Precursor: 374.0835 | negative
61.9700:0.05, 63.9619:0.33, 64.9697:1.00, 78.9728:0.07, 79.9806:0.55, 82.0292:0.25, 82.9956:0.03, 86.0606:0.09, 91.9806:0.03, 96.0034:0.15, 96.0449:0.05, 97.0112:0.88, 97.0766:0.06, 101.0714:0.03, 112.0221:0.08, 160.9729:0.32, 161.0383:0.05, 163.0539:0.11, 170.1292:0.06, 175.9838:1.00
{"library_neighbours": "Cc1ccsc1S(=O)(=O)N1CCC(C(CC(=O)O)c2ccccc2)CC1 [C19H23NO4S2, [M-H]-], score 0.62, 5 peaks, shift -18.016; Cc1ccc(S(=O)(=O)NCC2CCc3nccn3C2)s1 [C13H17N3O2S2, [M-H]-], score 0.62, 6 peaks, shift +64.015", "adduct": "[M-H]-", "candidate_formulas": "C10H14F5N7OS (+1.9 ppm), C11H23Cl2N5O3S (+2.4 ppm), C8H19F5N5O2PS (-2.5 ppm), C23H15F2NS (+3.9 ppm), C14H21N3O5S2 (-4.0 ppm); 64 CHNOPSFCl formulas within 5 ppm", "formula": "C14H21N3O5S2", "fragments": "175.9838 C5H6NO2S2-; 97.0112 C5H5S-; 79.9806 H2NO2S-; 64.9697 HO2S-; 63.9619 O2S-", "smiles": "CCNC(=O)CN1CCN(S(=O)(=O)c2cc(C(=O)O)sc2C)CC1", "instrument": "Orbitrap ID-X", "collision_energy": "NCE 60"}
